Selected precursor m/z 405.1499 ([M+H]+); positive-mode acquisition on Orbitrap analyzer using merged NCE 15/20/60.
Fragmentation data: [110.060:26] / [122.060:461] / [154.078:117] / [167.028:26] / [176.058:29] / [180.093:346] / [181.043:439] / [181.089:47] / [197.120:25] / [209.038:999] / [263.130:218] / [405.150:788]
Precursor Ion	C18H22FN6O2S+
Formula	C18H21FN6O2S
Rdbe	11
Smiles	Cc1ncnc(N2CCN(C(=O)CC3CSc4ncc(C)c(=O)n43)CC2)c1F
